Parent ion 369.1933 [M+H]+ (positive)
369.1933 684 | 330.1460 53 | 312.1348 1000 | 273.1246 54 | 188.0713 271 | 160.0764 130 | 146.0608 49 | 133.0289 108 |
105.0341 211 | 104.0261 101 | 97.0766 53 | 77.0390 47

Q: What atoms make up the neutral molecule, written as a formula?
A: C20H24N4O3
Q: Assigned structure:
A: CCn1cc(C2CN(C(=O)c3ccc(C(=O)NC4CC4)cc3)CCO2)cn1
Q: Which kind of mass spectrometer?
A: Bruker timsTOF Pro 2
Q: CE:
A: stepped 20/40/60 eV
Q: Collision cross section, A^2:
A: 184.7
